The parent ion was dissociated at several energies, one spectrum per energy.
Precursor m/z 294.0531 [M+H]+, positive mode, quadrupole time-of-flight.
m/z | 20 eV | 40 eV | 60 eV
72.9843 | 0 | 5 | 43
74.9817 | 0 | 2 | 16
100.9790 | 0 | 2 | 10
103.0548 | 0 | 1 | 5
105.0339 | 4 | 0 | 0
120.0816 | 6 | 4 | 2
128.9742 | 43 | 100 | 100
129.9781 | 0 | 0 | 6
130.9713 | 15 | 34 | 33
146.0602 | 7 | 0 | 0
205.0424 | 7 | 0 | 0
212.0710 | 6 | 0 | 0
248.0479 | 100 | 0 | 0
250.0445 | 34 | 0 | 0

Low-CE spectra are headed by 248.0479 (C13H11ClNO2+); high-CE spectra are headed by 128.9742 (C5H2ClO2+).
Formula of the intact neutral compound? C14H12ClNO4. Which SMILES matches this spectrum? N(C(=O)c1ccc(Cl)o1)C(Cc1ccccc1)C(=O)O. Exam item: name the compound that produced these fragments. (2R)-2-[(5-chlorofuran-2-yl)formamido]-3-phenylpropanoic acid.
